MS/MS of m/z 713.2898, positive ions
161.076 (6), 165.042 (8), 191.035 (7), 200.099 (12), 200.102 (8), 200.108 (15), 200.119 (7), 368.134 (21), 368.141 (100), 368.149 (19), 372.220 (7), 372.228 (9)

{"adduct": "[2M+Na]+", "neutral_mass": "345.1511", "formula": "C18H23N3O2S", "fragments": "165.042 C9H6N2Na+", "smiles": "COc1ccccc1C1(CNC(=O)NCc2nc(C)c(C)s2)CC1", "instrument": "Bruker timsTOF Pro 2", "collision_energy": "60 eV", "ccs": "262.6"}
